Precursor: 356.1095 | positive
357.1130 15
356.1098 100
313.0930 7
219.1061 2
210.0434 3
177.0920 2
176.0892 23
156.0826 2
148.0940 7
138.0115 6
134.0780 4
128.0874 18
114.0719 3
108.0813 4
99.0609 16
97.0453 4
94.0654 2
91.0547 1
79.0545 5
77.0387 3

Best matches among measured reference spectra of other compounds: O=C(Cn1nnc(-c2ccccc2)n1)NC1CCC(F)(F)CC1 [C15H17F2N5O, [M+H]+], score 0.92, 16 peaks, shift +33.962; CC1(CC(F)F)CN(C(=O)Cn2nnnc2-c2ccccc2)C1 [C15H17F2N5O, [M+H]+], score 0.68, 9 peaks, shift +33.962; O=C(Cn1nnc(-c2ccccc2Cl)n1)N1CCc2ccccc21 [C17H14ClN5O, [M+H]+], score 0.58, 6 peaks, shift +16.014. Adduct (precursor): [M+H]+. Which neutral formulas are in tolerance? C15H16ClF2N5O (+3.0 ppm), C12H19F6NO2S (-5.2 ppm), C13H26NO4PS2 (-5.2 ppm); 90 CHNOPSFCl formulas within 10 ppm. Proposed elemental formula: C15H16ClF2N5O. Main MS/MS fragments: 176.0892 C8H12F2NO+, 148.0940 C7H12F2N+, 128.0874 C7H11FN+, 99.0609 C6H8F+, 79.0545 C6H7+. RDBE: 9. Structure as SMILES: O=C(Cn1nnc(-c2ccc(Cl)cc2)n1)NC1CCCC(F)(F)C1. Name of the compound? 2-[5-(4-chlorophenyl)-2H-1,2,3,4-tetrazol-2-yl]-N-(3,3-difluorocyclohexyl)acetamide. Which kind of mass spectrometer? Bruker timsTOF Pro 2. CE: 20/40/60 eV combined. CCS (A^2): 189.8.
